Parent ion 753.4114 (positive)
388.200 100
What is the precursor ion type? [2M+Na]+. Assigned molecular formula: C22H27N3O2. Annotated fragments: 388.200 C22H27N3NaO2+. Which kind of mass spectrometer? Bruker timsTOF Pro 2. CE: stepped 20/40/60 eV. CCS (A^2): 271.8.
